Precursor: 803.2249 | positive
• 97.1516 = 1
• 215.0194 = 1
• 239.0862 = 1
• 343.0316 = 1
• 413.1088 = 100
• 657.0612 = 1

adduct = [2M+Na]+
neutral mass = 390.1191
formula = C20H17F3N2O3
smiles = O=C1CCc2cc(C(=O)N3CCOC(c4ccc(F)cc4F)C3)c(F)cc2N1
instrument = Bruker timsTOF Pro 2
collision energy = 20 eV
ccs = 284.0
